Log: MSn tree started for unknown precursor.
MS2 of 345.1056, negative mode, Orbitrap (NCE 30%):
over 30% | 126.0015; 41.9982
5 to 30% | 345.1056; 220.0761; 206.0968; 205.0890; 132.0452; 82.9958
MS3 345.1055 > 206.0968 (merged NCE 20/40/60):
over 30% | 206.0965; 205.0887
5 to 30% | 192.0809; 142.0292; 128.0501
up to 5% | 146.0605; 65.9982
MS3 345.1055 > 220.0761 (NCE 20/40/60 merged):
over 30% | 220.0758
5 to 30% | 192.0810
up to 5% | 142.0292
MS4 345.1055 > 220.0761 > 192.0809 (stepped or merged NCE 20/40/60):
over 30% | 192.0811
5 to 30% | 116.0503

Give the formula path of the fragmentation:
C21H17N2OS- -(C6H5NOS)-> C15H12N-
Question: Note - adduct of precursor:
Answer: [M-H]-
Question: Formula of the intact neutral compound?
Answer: C21H18N2OS
Question: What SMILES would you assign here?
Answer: O=C(NCC(c1ccccc1)c1c[nH]c2ccccc12)c1cccs1
